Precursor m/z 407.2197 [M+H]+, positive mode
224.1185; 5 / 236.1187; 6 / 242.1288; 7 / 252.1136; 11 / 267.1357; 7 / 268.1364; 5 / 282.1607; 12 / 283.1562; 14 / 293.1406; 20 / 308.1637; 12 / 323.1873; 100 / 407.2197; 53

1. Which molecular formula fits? C22H26N6O2
2. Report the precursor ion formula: C22H27N6O2+
3. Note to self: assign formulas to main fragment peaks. 323.1873 C19H23N4O+, 293.1406 C17H17N4O+, 283.1562 C16H19N4O+, 267.1357 C14H15N6+, 252.1136 C15H14N3O+, 236.1187 C15H14N3+, 224.1185 C14H14N3+
4. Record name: Verucerfont
5. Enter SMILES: CCC(Nc1cc(C)nc2c(-c3ccc(OC)cc3C)c(C)nn12)c1nc(C)no1
6. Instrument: Orbitrap ID-X
7. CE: NCE 20/45/60 merged
